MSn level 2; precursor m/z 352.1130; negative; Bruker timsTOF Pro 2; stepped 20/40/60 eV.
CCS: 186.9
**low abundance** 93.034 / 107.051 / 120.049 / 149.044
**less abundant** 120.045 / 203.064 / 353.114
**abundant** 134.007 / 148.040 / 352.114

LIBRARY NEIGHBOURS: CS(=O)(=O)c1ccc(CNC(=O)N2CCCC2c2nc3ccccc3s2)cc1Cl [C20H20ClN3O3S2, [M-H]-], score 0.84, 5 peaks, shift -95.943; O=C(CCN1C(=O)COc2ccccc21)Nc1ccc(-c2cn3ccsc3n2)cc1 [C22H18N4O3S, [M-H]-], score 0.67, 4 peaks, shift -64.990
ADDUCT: [M-H]-
CANDIDATE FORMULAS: C19H19N3O2S (+1.4 ppm), C10H19N5O9 (+5.7 ppm), C10H22F3N3O5S (-8.4 ppm); 80 CHNOPSFCl formulas within 10 ppm
FORMULA: C19H19N3O2S
SMILES: C(NC(=O)N1CCCC1c1nc2ccccc2s1)c1cccc(O)c1
